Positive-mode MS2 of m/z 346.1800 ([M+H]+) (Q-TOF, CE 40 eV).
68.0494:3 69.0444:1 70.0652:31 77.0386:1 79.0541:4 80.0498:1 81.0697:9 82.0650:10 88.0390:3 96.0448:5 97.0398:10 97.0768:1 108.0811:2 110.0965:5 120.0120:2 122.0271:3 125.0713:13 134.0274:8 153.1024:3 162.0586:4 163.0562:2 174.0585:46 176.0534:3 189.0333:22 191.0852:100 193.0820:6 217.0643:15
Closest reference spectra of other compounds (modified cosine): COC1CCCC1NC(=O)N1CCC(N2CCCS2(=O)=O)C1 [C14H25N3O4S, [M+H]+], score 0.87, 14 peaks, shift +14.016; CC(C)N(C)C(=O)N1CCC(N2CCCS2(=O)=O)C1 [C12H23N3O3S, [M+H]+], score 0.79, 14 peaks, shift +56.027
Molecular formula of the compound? C15H27N3O4S
Anyone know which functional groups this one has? methoxy; sulfonamide; urea; pyrrolidine
Molecular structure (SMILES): COCC1(CNC(=O)N2CCC(N3CCCS3(=O)=O)C2)CCC1
